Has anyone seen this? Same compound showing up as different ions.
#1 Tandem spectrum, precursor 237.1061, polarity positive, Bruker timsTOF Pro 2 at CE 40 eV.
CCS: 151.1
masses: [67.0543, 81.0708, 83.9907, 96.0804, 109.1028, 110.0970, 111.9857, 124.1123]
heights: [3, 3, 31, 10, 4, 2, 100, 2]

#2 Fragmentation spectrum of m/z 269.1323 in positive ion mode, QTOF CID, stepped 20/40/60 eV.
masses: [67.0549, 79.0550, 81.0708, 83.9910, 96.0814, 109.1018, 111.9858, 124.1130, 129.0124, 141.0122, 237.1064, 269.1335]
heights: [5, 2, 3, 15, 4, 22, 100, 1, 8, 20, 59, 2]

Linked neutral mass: 268.1250 from 237.1061 as [M+H-CH3OH]+; 268.1250 from 269.1323 as [M+H]+
{"formula": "C13H20N2O2S", "fragments": "from the [M+H-CH3OH]+ precursor, 111.9857 C4H2NOS+; 109.1028 C8H13+; 96.0804 C6H10N+; 83.9907 C3H2NS+; 81.0708 C6H9+", "smiles": "CCCC1(COC)CCCN1C(=O)c1cscn1"}
